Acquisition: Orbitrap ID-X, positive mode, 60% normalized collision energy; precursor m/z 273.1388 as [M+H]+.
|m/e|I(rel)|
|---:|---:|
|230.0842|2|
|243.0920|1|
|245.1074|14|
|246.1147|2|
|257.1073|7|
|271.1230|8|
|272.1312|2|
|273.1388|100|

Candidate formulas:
C19H16N2 (+0.6 ppm), C8H21FN4O3S (-1.2 ppm), C6H15F3N8O (-2.1 ppm), C9H14F2N8 (+2.1 ppm), C10H22ClFN2O3 (+4.5 ppm); 9 CHNOPSFCl formulas within 5 ppm
What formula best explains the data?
C19H16N2
How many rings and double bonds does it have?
13
Can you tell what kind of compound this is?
Organoheterocyclic compounds > Indoles and derivatives
Propose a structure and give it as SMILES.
c1ccc2c3ccn4cc5c(cc4c-3nc2c1)CCCC5
Assigned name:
Sempervirene
Family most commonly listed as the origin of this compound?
Gelsemiaceae
